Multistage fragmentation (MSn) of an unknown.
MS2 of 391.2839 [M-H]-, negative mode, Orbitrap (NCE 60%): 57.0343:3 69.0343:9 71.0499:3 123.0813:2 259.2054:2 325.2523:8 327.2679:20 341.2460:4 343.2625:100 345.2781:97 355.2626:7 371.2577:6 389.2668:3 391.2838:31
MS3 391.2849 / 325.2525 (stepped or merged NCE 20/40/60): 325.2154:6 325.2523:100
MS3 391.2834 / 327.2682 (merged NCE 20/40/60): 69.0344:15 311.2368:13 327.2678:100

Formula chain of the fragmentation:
C24H39O4-, minus CH6O3 gives C23H33O-
C24H39O4-, minus CH4O3 gives C23H35O-
FORMULA: C24H40O4
CLASS: Bile acids, alcohols and derivatives
NAME: Deoxycholic acid
SMILES: CC(CCC(=O)O)C1CCC2C3CCC4CC(O)CCC4(C)C3CC(O)C12C
